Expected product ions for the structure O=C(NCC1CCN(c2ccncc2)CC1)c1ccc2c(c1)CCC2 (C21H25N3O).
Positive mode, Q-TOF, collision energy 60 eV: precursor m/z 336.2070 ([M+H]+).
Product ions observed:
strong (>30%): 107.061 [C6H7N2+] 115.055 [C9H7+] 117.071 [C9H9+] 145.066 [C10H9O+]
medium (5-30%): 79.042 [C5H5N+] 91.055 [C7H7+] 108.069 [C6H8N2+] 133.077 [C8H9N2+]
